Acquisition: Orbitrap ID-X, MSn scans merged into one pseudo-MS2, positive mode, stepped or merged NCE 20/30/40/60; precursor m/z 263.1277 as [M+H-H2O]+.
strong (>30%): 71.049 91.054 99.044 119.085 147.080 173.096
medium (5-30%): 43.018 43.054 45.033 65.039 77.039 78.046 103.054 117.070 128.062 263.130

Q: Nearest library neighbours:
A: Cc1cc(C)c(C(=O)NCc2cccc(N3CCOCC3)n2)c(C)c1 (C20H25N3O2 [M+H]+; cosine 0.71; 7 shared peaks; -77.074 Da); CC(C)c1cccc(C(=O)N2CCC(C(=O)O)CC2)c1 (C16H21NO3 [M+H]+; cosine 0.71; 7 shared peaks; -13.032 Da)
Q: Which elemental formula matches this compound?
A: C15H20O5
Q: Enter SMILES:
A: C=C(CO)C12OC1C1(C)C(=CC2=O)C(O)C(O)CC1C
